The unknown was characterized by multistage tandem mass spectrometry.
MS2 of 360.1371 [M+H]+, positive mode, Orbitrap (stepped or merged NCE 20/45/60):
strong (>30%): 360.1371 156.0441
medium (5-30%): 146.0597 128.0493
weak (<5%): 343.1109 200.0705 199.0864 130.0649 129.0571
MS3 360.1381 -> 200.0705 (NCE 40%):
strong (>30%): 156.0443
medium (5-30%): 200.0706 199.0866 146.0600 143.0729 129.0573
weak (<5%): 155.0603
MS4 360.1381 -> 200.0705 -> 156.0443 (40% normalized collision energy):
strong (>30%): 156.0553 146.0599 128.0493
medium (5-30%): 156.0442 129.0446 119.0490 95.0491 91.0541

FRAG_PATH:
C18H22N3O3S+ -(C6H12N2OS)-> C12H10NO2+ -(C2H4O)-> C10H6NO+
formula: C18H21N3O3S
smiles: N=S1(=O)CCC2(CC1)CN(C(=O)c1ccc3ccncc3c1)CCO2
